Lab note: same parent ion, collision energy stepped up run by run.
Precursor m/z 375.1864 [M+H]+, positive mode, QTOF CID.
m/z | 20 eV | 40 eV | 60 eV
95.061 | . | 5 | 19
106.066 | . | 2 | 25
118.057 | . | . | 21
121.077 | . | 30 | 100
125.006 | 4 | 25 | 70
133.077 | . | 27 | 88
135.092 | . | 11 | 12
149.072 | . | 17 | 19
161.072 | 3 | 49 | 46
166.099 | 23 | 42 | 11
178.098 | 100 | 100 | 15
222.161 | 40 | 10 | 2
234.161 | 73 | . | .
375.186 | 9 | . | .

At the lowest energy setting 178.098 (C9H12N3O+) is the base peak; at the highest, 121.077 (C7H9N2+) is.
Formula: C19H26N4O2S
Smiles: Cc1cc(C(=O)NCC2CC(=O)N(C(C)(C)C)C2c2cnn(C)c2)cs1
